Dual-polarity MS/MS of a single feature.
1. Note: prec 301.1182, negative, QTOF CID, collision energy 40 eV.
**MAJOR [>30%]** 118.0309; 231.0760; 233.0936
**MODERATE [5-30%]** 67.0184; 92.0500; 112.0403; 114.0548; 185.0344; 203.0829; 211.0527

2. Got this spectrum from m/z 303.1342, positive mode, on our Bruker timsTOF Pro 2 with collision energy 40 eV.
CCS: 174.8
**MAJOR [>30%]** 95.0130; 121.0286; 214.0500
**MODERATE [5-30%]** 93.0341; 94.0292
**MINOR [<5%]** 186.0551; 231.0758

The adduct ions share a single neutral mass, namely 302.1255 from 301.1182 as [M-H]-, 302.1269 from 303.1342 as [M+H]+.
formula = C16H18N2O4
fragments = from the [M+H]+ precursor, 214.0500 C12H8NO3+, 95.0130 C5H3O2+, 94.0292 C5H4NO+
smiles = CCC(CO)NC(=O)c1ccc(NC(=O)c2ccco2)cc1
